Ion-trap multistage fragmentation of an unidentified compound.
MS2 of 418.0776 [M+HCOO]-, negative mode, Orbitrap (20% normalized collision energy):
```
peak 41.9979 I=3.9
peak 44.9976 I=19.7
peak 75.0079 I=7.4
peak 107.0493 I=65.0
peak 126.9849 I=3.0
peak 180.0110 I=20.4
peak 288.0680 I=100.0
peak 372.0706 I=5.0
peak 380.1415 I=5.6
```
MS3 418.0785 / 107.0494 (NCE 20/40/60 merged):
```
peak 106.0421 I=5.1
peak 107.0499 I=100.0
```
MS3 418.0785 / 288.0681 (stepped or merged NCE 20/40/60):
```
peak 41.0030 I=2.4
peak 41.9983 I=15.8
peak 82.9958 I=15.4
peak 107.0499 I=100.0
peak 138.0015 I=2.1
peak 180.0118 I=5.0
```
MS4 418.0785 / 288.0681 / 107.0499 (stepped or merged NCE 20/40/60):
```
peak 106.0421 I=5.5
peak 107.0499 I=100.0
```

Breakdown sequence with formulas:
C20H20NO5S2-, minus C13H13NO4S2 gives C7H7O-
Question: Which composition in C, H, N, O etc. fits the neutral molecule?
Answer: C19H19NO3S2
Question: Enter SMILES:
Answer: Cc1ccccc1OCC(=O)NCC(O)(c1cccs1)c1cccs1
